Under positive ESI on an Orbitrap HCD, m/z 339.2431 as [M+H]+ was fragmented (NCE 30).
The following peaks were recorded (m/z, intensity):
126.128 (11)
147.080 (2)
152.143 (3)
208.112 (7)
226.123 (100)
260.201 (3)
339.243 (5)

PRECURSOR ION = C22H31N2O+
FORMULA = C22H30N2O
RDBE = 9
SMILES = CC1CCCC(C)N1CCCC(O)(c1ccccc1)c1ccccn1
NAME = Pirmenol
